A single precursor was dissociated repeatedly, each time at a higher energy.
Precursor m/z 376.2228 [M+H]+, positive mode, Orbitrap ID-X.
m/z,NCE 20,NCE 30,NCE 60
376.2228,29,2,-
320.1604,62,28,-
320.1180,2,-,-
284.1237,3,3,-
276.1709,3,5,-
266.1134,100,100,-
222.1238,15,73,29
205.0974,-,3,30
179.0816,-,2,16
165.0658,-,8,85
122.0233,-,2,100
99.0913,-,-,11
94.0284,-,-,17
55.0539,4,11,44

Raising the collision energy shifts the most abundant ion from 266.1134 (C12H16N3O4+) to 122.0233 (C6H4NO2+).
Which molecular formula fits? C20H29N3O4. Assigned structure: CC1CN(C(=O)OC(C)(C)C)CCN1C(=O)c1ccnc(OCC2CC2)c1. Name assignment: tert-butyl 4-[2-(cyclopropylmethoxy)pyridine-4-carbonyl]-3-methylpiperazine-1-carboxylate.
